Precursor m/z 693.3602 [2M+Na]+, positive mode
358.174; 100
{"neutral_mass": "335.1845", "formula": "C17H25N3O4", "instrument": "Bruker timsTOF Pro 2", "collision_energy": "20 eV", "ccs": "252.6"}
